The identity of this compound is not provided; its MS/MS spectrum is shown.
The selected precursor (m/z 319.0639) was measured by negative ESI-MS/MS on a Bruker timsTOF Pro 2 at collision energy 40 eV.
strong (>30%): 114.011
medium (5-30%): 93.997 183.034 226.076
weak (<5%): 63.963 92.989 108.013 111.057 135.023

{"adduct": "[M-H]-", "formula": "C11H17ClN4O3S", "smiles": "CNS(=O)(=O)N1CCN(C(=O)c2cc(Cl)cn2C)CC1"}
